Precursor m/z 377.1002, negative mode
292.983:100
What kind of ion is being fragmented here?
[M+Cl]-
Molecule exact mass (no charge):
342.1304
Which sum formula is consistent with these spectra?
C15H17F3N4O2
What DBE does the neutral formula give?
8
Candidate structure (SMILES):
Cc1cc(CNC(=O)Cn2nc(C(F)(F)F)c3c2CCCC3)on1
MS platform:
Orbitrap ID-X
CE:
NCE 15
